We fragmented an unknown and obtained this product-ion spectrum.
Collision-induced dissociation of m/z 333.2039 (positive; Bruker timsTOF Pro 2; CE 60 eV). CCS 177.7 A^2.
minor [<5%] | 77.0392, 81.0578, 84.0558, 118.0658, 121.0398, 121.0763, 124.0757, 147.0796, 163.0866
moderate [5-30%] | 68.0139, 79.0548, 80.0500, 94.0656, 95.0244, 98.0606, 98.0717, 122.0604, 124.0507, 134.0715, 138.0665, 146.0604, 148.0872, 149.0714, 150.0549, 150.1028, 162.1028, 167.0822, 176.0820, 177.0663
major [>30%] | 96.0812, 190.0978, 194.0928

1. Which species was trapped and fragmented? [M+H]+
2. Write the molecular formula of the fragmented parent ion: C16H25N6O2+
3. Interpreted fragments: 194.0928 C9H12N3O2+, 190.0978 C10H12N3O+, 98.0717 C4H8N3+, 96.0812 C6H10N+, 95.0244 C4H3N2O+
4. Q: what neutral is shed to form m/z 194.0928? C7H13N3
5. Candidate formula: C16H24N6O2
6. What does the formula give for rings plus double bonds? 8
7. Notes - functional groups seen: alcohol; aniline nitrogen; piperidine; pyrimidine
8. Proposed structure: CC(C)Oc1cc(N2CCCC(O)(Cc3nncn3C)C2)ncn1
